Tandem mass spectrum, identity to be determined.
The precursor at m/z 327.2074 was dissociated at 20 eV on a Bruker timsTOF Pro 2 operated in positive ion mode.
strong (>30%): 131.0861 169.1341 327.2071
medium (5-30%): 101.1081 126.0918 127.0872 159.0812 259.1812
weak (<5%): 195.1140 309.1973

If [M+H]+ is correct, the neutral compound is 327.2074 - 1.0073 = 326.2001 Da.
27 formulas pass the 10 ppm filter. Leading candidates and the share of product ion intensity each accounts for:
C17H27FN2O3 -1.4 ppm, 78%
C20H26N2O2 +2.1 ppm, 100%
C13H23FN8O +6.9 ppm, 97%
C17H30N2O2S -8.2 ppm, 78%
Parsimony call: C20H26N2O2 (+2.1 ppm, RDBE 9) beats C13H23FN8O, which covers the fragments equally but needs more heteroatom kinds.
MS2 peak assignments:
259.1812 C16H23N2O+, loss of C4H4O
169.1341 C9H17N2O+, loss of C11H10O
159.0812 C11H11O+, loss of C9H16N2O
131.0861 C10H11+, loss of C10H16N2O2
127.0872 C6H11N2O+, loss of C14H16O
Likely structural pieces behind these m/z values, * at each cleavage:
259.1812 *N1CCCN(C(=O)C(c2ccccc2)C2CC2)CC1
169.1341 *N1CCCN(C(=O)C2CC2)CC1
159.0812 *C(=O)C(c1ccccc1)C1CC1
131.0861 *C(c1ccccc1)C1CC1
Answer: C20H26N2O2, O=C(C1CC1)N1CCCN(C(=O)C(c2ccccc2)C2CC2)CC1
